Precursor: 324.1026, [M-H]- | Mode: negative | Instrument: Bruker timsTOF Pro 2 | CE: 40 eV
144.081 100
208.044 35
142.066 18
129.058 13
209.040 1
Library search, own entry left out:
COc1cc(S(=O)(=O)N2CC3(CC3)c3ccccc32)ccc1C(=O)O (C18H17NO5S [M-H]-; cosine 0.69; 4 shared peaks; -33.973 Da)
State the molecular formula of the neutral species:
C14H19N3O4S
Peak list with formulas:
208.044 C10H10NO2S-; 144.081 C10H10N-; 142.066 C10H8N-
Any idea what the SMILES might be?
Cn1c(C)c(S(=O)(=O)NC(CO)C(=O)NC)c2ccccc21
Proper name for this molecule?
2-(1,2-dimethyl-1H-indole-3-sulfonamido)-3-hydroxy-N-methylpropanamide
